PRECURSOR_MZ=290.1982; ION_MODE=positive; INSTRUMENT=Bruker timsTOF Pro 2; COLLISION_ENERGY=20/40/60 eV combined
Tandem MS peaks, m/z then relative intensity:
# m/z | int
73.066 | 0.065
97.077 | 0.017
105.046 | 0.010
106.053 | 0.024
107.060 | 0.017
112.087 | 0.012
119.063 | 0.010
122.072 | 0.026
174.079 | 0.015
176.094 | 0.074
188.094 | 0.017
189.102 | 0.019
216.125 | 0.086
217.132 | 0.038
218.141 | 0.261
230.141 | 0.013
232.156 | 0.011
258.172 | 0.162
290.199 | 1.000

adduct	[M+H]+
formula	C15H23N5O
smiles	COC(C)Cn1c(-c2cccn2C)nnc1N1CCCC1
name	4-(2-methoxypropyl)-3-(1-methyl-1H-pyrrol-2-yl)-5-(pyrrolidin-1-yl)-4H-1,2,4-triazole
